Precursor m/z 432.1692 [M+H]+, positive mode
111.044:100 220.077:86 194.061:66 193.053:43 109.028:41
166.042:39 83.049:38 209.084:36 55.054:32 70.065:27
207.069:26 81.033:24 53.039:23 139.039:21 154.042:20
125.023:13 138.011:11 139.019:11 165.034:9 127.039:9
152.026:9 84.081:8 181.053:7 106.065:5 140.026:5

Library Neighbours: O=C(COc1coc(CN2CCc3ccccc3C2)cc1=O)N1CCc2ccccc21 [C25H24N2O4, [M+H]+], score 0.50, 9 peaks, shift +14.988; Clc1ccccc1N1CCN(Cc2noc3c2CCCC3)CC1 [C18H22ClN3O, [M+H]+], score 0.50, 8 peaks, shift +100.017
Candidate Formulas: C16H30FNO9S (-1.4 ppm), C22H26ClN3O4 (+1.7 ppm), C13H31ClN7O3PS (-3.7 ppm); 82 CHNOPSFCl formulas within 5 ppm
Formula: C22H26ClN3O4
Groups: amide; tertiary amine; aniline nitrogen; benzene ring; piperazine; pyrrolidine; aryl chloride
Smiles: C1CCN(C(=O)COc2coc(CN3CCN(c4cccc(Cl)c4)CC3)cc2=O)C1
Instrument: Orbitrap ID-X
Collision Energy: 60% (normalized)
